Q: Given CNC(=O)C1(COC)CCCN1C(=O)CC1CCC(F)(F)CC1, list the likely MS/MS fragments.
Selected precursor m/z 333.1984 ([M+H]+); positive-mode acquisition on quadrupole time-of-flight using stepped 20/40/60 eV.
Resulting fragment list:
{"masses": [82.0664, 97.0458, 114.0923, 173.1292, 274.1618, 301.1735, 302.1609, 333.1991], "heights": [12, 6, 100, 8, 26, 26, 18, 4]}
Ion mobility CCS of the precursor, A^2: 178.6
